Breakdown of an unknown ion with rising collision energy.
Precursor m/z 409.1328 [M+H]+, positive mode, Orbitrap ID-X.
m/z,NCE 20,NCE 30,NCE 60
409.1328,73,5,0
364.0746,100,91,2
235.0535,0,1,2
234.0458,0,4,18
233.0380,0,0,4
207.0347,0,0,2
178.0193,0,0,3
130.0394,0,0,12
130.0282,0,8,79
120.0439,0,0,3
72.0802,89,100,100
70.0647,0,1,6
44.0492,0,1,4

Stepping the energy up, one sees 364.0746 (C19H14N3O3S+) lose its lead to 72.0802 (C4H10N+).
Which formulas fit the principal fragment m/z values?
364.0746 C19H14N3O3S+; 234.0458 C11H10N2O2S+; 72.0802 C4H10N+
Molecular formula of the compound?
C21H20N4O3S
Can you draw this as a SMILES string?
CN(C)CCN(C(=O)c1ccc(C#N)cc1)c1nc2cc3c(cc2s1)OCCO3
